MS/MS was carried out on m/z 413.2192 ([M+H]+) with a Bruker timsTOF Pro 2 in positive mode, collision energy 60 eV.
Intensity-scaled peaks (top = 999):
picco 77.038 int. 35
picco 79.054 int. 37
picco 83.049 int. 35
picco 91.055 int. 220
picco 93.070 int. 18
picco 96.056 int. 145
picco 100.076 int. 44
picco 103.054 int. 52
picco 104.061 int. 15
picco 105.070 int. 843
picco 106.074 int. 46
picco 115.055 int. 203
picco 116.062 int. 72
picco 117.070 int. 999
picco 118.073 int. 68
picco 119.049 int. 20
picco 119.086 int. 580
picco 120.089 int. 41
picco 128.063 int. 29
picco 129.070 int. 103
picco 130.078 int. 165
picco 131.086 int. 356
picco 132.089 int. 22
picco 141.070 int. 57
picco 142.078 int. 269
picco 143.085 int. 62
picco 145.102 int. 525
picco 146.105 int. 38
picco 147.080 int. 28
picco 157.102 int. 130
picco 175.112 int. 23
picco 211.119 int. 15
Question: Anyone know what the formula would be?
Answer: C22H28N4O4
Question: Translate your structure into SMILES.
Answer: Cc1ccc(C2(C(=O)Nc3ccn(CC(=O)N4CCOCC4)n3)CCOCC2)cc1
